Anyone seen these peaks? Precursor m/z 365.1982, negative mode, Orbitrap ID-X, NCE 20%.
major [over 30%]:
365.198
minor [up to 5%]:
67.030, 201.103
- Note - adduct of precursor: [M-H]-
- Possible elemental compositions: C21H26N4O2 (-0.3 ppm), C12H28FN8O2P (-0.6 ppm), C14H26N10S (-2.1 ppm); 20 CHNOPSFCl formulas within 5 ppm
- What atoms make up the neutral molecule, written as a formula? C21H26N4O2
- Structure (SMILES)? O=C(CCCc1c[nH]c2ccccc12)NC1CC(Cn2ccnc2)CC1O
